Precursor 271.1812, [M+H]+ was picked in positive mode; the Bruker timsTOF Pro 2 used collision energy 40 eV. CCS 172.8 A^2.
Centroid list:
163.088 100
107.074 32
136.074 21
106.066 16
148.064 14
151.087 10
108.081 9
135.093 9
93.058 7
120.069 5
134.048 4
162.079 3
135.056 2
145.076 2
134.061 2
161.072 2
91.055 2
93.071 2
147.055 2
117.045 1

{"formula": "C17H22N2O", "rdbe": "8", "groups": "amide; pyridine", "smiles": "CCc1cncc(C(=O)N2CC3(CCC3)C2C2CC2)c1"}
